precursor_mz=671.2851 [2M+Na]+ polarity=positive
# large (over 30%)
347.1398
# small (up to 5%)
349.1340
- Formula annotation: C19H20N2O3
- MS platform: Bruker timsTOF Pro 2
- Energy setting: 20 eV
- CCS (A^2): 246.6
